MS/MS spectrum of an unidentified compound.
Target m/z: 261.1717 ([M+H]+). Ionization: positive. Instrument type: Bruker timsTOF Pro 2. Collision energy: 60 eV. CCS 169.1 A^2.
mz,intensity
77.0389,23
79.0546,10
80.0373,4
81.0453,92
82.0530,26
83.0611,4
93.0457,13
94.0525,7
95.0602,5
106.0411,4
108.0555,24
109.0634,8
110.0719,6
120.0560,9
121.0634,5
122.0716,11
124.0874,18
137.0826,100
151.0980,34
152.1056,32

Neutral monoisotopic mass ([M+H]+): 261.1717 - 1.0073 = 260.1644 Da
8 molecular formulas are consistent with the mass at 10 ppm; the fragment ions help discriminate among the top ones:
C11H21FN4O2 -1.7 ppm, 38%
C14H20N4O +2.7 ppm, 75%
C7H17FN10 +8.7 ppm, 74%
Coverage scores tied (C14H20N4O, C7H17FN10); formula set to C14H20N4O (+2.7 ppm, RDBE 7).
Interpreting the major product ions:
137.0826 C6H9N4+, loss of C8H12O
124.0874 C6H10N3+, loss of C8H11NO
122.0716 C6H8N3+, loss of C8H13NO
120.0560 C6H6N3+, loss of C8H15NO
108.0555 C5H6N3+, loss of C9H15NO
93.0457 C5H5N2+, loss of C9H16N2O
81.0453 C4H5N2+, loss of C10H16N2O
79.0546 C6H7+, loss of C8H14N4O
77.0389 C6H5+, loss of C8H16N4O
Annotated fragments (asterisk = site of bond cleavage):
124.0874 *c1ccnc(N(C)C)n1
122.0716 *c1ccnc(N(C)C)n1
120.0560 *c1ccnc(N(C)C)n1
93.0457 *Cc1ccnc(*)n1
Record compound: (1R,2S)-N-{[2-(dimethylamino)pyrimidin-4-yl]methyl}-[1,1'-bi(cyclopropane)]-2-carboxamide [C14H20N4O] C1CC1C1CC1C(=O)NCc1ccnc(N(C)C)n1
